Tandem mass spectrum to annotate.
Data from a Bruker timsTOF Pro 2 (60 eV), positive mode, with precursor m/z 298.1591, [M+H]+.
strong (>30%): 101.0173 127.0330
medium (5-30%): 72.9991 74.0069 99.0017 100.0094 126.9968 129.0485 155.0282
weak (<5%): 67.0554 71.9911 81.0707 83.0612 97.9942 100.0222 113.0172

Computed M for [M+H]+: 298.1591 - 1.0073 = 297.1518
Mass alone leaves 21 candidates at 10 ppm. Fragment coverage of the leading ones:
C11H24FN3O3S -1.4 ppm, 52%
C14H23N3O2S +2.4 ppm, 87%
C13H25ClFNO3 +3.8 ppm, 24%
C9H24ClN7S +5.3 ppm, 59%
C9H21F2N7S -9.8 ppm, 80%
The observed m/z 126.9968 matches C4H3N2OS+, which is contained in C14H23N3O2S and absent from C9H21F2N7S.
In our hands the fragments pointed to C14H23N3O2S: +2.4 ppm, RDBE 5.
The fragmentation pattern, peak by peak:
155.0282 C6H7N2OS+, loss of C8H17NO
129.0485 C5H9N2S+, loss of C9H15NO2
127.0330 C5H7N2S+, loss of C9H17NO2
126.9968 C4H3N2OS+, loss of C10H21NO
101.0173 C3H5N2S+, loss of C11H19NO2
100.0094 C3H4N2S+, loss of C11H20NO2
99.0017 C3H3N2S+, loss of C11H21NO2
Confirmed: CCNc1ncc(C(=O)NCC2CCCC(C)(C)O2)s1 (C14H23N3O2S).
